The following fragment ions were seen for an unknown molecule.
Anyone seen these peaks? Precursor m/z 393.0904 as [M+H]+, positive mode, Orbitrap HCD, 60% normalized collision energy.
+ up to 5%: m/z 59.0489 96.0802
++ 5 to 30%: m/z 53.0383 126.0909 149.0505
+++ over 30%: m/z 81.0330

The [M+H]+ assignment implies a neutral mass of 393.0904 - 1.0073 = 392.0831 Da.
Elemental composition C21H16N2O4S (+0.1 ppm, RDBE 15), picked from 100 formulas within 5 ppm.
Going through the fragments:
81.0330 C5H5O+, loss of C16H12N2O3S
53.0383 C4H5+, loss of C17H12N2O4S
Which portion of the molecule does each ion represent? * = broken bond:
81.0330 *Cc1ccco1
Identified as COC(=O)c1ccc(C(=O)N(Cc2ccco2)c2nc3ccccc3s2)cc1 (molecular formula C21H16N2O4S).
